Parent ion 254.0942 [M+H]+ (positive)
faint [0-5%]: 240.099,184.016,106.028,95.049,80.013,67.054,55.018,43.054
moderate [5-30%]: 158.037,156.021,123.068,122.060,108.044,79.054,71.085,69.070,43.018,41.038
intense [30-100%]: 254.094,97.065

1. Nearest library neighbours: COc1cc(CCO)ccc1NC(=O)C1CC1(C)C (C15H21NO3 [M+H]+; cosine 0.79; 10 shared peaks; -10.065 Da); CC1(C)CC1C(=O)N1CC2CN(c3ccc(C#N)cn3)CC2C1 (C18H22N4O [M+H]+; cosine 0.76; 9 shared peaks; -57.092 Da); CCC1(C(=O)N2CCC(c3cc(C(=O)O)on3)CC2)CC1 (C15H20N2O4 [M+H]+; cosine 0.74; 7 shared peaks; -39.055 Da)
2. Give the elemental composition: C13H16ClNO2
3. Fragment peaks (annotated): 158.037 C7H9ClNO+; 123.068 C7H9NO+; 97.065 C6H9O+
4. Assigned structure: COc1ccc(NC(=O)C2CC2(C)C)cc1Cl
5. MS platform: Orbitrap ID-X
6. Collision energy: merged NCE 20/30/60
